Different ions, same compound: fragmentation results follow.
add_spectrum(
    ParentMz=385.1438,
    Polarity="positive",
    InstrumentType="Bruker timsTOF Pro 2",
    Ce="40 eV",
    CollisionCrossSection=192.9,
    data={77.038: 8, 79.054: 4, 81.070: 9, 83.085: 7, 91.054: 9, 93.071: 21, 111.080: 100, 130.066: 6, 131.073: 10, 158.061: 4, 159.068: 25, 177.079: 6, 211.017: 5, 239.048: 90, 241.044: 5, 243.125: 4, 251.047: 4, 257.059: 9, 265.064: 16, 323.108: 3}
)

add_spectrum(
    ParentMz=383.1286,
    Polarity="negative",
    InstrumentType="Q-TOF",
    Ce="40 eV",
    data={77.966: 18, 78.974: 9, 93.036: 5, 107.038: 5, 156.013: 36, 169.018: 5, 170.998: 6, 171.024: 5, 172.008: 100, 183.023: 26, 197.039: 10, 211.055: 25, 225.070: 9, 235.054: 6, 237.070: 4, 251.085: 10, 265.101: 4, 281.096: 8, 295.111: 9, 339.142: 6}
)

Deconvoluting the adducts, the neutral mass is 384.1365 from 385.1438 as [M+H]+; 384.1359 from 383.1286 as [M-H]-.
State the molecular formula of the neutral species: C17H24N2O6S
Which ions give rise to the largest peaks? from the [M-H]- precursor, 211.055 C9H11N2O2S-; 183.023 C7H7N2O2S-; 172.008 C6H6NO3S-; 156.013 C6H6NO2S-; 77.966 NO2S-
Output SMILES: CC1CC2(CCO1)CN(c1ccc(S(N)(=O)=O)cc1C(=O)O)CC(C)O2
